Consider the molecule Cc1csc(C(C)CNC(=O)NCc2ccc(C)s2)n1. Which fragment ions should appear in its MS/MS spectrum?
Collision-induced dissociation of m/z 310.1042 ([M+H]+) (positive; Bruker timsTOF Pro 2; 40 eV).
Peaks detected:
m/z | 77.040 | 111.027 | 126.038 | 127.046 | 128.054 | 140.054 | 157.080 | 183.059
Abundance | 0.04 | 1.00 | 0.03 | 0.15 | 0.19 | 0.73 | 0.03 | 0.55
CCS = 170.1
